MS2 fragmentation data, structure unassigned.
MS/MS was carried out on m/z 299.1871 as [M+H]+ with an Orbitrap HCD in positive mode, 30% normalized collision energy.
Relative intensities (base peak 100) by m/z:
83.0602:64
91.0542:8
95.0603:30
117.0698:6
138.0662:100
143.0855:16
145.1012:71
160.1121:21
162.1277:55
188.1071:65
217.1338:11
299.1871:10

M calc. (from [M+H]+): 299.1871 - 1.0073 = 298.1798 Da
Candidates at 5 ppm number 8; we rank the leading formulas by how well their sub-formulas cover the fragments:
C17H22N4O +1.6 ppm, 100%
C14H23FN4O2 -2.3 ppm, 79%
C15H27N2O2P -4.0 ppm, 57%
C9H24ClFN8 +0.6 ppm, 48%
Chosen: C17H22N4O. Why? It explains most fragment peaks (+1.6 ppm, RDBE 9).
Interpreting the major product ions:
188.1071 C12H14NO+, loss of C5H9N3
162.1277 C11H16N+, loss of C6H7N3O
145.1012 C11H13+, loss of C6H10N4O
138.0662 C6H8N3O+, loss of C11H15N
83.0602 C4H7N2+, loss of C13H16N2O
Cleaved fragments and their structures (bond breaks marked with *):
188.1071 *C(=O)N1CCC(Cc2ccccc2)C1
162.1277 *N1CCC(Cc2ccccc2)C1
145.1012 *CCC(C*)Cc1ccccc1
138.0662 *C(=O)NCc1ccnn1C
Hence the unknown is Cn1nccc1CNC(=O)N1CCC(Cc2ccccc2)C1, corresponding to C17H22N4O.
